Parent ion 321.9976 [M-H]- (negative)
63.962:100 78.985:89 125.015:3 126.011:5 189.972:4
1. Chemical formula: C11H14ClNO4S2
2. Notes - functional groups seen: sulfone; sulfonamide; benzene ring; aryl chloride
3. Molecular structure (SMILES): CC1(NS(=O)(=O)c2ccc(Cl)cc2)CCS(=O)(=O)C1
4. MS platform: Orbitrap ID-X
5. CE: 60% (normalized)
